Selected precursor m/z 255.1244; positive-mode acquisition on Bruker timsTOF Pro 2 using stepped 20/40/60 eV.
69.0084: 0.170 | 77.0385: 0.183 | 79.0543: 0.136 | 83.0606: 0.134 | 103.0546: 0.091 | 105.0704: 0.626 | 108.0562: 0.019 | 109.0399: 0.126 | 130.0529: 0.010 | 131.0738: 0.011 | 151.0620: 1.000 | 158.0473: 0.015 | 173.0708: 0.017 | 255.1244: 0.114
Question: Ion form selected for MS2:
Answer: [M+H]+
Question: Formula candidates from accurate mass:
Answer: C14H14N4O (+1.4 ppm), C10H19FO6 (+2.2 ppm), C14H22S2 (+3.3 ppm); 15 CHNOPSFCl formulas within 10 ppm
Question: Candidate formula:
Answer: C14H14N4O
Question: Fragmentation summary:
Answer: 151.0620 C6H7N4O+; 105.0704 C8H9+; 103.0546 C8H7+; 83.0606 C4H7N2+; 79.0543 C6H7+; 77.0385 C6H5+; 69.0084 C2HN2O+
Question: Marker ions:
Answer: 77.0385 = phenyl
Question: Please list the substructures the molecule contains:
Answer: benzene ring, pyrazole
Question: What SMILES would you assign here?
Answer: Cc1ccc(Cc2noc(-c3ccnn3C)n2)cc1
